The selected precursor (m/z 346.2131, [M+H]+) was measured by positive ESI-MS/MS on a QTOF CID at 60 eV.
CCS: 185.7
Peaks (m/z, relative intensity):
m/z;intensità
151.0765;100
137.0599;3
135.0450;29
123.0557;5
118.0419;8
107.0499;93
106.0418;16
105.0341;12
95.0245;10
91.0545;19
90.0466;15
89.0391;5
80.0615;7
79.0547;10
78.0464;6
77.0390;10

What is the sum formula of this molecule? C19H27N3O3. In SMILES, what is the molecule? CCn1nccc1C1OCCC1CNCc1ccc(OC)c(OC)c1.
